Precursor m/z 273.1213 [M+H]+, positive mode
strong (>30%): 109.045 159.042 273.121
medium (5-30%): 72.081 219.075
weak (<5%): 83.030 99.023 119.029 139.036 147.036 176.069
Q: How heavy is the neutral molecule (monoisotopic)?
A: 272.1136
Q: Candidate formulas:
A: C13H15F3N2O (+1.4 ppm), C11H20N4S2 (+4.0 ppm), C16H14F2N2 (+5.6 ppm), C15H16N2O3 (-7.6 ppm), C13H21ClN2S (+9.7 ppm); 25 CHNOPSFCl formulas within 10 ppm
Q: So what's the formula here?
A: C13H15F3N2O
Q: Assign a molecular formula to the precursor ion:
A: C13H16F3N2O+
Q: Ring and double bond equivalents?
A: 6
Q: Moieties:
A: urea, benzene ring, trifluoromethyl
Q: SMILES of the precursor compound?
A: O=C(NCc1ccc(C(F)(F)F)cc1)NCC1CC1
Q: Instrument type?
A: Bruker timsTOF Pro 2
Q: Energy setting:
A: stepped 20/40/60 eV
Q: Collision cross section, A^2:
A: 160.5
